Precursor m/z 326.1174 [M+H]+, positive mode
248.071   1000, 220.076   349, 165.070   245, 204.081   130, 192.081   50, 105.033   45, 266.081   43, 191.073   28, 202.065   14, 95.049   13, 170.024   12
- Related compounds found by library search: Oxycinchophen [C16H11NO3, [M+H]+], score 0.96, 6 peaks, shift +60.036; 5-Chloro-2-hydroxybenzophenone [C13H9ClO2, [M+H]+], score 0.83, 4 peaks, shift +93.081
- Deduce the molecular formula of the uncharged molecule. C22H15NO2
- Which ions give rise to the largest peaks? 248.071 C16H10NO2+; 220.076 C15H10NO+; 204.081 C15H10N+; 192.081 C14H10N+; 105.033 C7H5O+
- Which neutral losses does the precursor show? C6H6 (benzene) to 248.071
- SMILES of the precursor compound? O=C(c1ccccc1)c1c(-c2ccccc2)[nH]c2ccccc2c1=O
- Instrument: Orbitrap ID-X
- Collision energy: NCE 60
